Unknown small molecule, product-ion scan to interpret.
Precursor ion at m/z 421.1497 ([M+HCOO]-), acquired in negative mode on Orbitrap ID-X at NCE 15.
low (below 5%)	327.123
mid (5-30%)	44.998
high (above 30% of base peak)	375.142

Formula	C20H24O7
Groups	phenol; alcohol; methoxy; benzene ring
Name	Cycloolivil
Smiles	COc1cc2c(cc1O)C(c1ccc(O)c(OC)c1)C(CO)C(O)(CO)C2
